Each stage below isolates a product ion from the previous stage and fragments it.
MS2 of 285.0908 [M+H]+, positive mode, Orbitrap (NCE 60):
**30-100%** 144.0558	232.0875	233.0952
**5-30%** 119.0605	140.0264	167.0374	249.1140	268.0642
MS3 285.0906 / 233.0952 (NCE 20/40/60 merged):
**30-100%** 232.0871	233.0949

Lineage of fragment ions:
C15H14ClN4+, minus ClH3N gives C15H11N3+
formula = C15H13ClN4
class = Diazanaphthalenes / Benzodiazines
smiles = c1(C)ccc(Nc2nc(N)c3ccccc3n2)cc1Cl
name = RPW-24
